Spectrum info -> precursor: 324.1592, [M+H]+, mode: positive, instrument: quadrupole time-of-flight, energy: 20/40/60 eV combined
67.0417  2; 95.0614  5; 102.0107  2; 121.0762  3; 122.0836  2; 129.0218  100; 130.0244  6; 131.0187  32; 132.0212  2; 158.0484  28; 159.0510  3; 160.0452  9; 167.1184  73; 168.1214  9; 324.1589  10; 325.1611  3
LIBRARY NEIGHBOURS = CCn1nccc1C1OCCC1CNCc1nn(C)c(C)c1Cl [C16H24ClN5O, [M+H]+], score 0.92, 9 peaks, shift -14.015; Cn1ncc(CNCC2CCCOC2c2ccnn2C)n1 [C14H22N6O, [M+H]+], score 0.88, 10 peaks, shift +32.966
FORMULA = C15H22ClN5O
FRAGMENTS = 167.1184 C9H15N2O+, 158.0484 C6H9ClN3+, 129.0218 C5H6ClN2+
SMILES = Cn1cc(Cl)c(CNCC2CCCOC2c2ccnn2C)n1
